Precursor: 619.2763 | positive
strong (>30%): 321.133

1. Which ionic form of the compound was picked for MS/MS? [2M+Na]+
2. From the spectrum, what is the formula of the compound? C16H18N4O2
3. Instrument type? Bruker timsTOF Pro 2
4. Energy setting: 40 eV
5. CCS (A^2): 233.4
